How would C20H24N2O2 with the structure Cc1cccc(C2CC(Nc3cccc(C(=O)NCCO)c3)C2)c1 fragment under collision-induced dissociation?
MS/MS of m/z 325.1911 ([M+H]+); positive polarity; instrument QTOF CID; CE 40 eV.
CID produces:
|M/Z|norm. int.|assignment|
|---|---|---|
|91.054|69|C7H7+|
|105.070|10|C8H9+|
|117.059|72|C8H7N+|
|118.065|100|C8H8N+|
|119.086|13|C9H11+|
|130.073|11||
|145.101|14|C11H13+|
|146.060|21|C9H8NO+|
|167.084|9||
|189.102|5|C11H13N2O+|
|194.099|16||
|196.112|12||
|206.097|6||
|207.104|8||
|208.111|7||
|210.128|7||
|220.113|7|C16H14N+|
|221.120|14|C16H15N+|
|236.144|24|C17H18N+|
|264.139|38|C18H18NO+|
Collision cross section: 194.1
